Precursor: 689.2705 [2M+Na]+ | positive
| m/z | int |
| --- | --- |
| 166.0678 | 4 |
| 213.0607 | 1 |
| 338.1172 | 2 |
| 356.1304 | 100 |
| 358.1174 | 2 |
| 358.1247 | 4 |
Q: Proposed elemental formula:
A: C18H23NO3S
Q: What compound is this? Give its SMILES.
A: CCc1ccc2occ(C(=O)N3CCS(=O)C(C)(C)CC3)c2c1
Q: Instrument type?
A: Bruker timsTOF Pro 2
Q: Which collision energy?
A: 60 eV
Q: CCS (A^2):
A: 259.9
